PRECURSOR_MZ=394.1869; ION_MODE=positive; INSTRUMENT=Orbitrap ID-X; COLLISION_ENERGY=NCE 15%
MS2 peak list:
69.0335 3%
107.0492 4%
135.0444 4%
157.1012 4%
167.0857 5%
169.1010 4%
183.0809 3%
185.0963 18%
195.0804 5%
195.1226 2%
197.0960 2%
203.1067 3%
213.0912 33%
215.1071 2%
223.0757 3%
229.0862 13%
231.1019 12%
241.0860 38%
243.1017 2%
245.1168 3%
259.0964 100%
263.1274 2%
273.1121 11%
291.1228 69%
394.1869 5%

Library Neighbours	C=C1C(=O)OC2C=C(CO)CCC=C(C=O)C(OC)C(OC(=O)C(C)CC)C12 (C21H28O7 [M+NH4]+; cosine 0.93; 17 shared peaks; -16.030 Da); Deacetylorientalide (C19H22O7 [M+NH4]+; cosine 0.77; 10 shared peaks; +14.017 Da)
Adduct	[M+NH4]+
Candidate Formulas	C13H24N6O5S (+0.5 ppm), C16H20F4N4O2 (+2.2 ppm), C20H24O7 (+2.3 ppm), C15H31Cl2FN2OS (+3.3 ppm), C15H25ClN4O5 (+4.6 ppm); 51 CHNOPSFCl formulas within 5 ppm
Formula	C20H24O7
Fragments	291.1228 C16H19O5+, 259.0964 C15H15O4+, 241.0860 C15H13O3+
Smiles	C=C(C)C(=O)OC1C(C=O)=CCCC(CO)=CC2OC(=O)C(=C)C2C1OC
